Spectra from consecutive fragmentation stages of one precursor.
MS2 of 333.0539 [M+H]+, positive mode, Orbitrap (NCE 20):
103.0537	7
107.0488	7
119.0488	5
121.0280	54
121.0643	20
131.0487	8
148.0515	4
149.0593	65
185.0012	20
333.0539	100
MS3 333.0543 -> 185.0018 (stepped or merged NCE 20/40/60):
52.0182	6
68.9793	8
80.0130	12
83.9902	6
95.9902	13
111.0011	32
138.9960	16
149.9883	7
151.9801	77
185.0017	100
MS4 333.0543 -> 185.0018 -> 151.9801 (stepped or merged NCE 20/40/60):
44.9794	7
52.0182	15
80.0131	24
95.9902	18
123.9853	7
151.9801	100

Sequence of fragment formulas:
C15H13N2O5S+ -(C9H8O2)-> C6H5N2O3S+ -(H3NO)-> C6H2NO2S+
{"formula": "C15H12N2O5S", "class": "Organoheterocyclic compounds > Benzodioxanes > Benzo-1,4-dioxanes", "smiles": "O=c1c2sccc2n(CC2COc3ccccc3O2)c(=O)n1O"}
